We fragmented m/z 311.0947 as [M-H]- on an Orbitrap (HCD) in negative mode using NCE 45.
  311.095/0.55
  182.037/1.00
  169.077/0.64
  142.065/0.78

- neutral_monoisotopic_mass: 312.1029
- Candidate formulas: C16H21FOS2 (+0.6 ppm), C13H17ClF4N2 (+1.1 ppm), C11H14ClFN8 (+1.9 ppm), C18H17ClN2O (-3.1 ppm); 28 CHNOPSFCl formulas within 5 ppm
- Formula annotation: C18H17ClN2O
- What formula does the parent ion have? C18H16ClN2O-
- Which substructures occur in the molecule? amide; benzene ring; indole; aryl chloride
- Top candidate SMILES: c12cc[nH]c1cc(CCC(=O)NCc1cccc(Cl)c1)cc2
- Library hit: N-[(3-CHLOROPHENYL)METHYL]-3-(1H-INDOL-6-YL)PROPANAMIDE
